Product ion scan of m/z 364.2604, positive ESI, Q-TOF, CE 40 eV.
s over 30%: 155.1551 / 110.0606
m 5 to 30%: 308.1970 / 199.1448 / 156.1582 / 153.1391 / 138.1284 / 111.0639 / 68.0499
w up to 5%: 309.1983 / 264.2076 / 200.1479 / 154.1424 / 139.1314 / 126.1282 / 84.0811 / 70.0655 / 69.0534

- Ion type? [M+H]+
- Determine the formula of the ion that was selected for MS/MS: C20H34N3O3+
- Annotated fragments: 199.1448 C10H19N2O2+, 155.1551 C9H19N2+, 110.0606 C6H8NO+
- what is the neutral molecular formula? C20H33N3O3
- Compound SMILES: c1(C)onc(C)c1CN1CCCCC1C1CCCN1C(=O)OC(C)(C)C
- Assigned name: tert-butyl 2-{1-[(3,5-dimethyl-1,2-oxazol-4-yl)methyl]piperidin-2-yl}pyrrolidine-1-carboxylate
